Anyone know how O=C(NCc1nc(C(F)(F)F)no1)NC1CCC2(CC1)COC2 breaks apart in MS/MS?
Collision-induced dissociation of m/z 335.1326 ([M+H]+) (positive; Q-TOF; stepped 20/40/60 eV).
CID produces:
77.037 37
79.054 100
91.054 30
91.057 25
95.059 34
107.087 58
168.039 40
335.135 26
CCS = 170.7
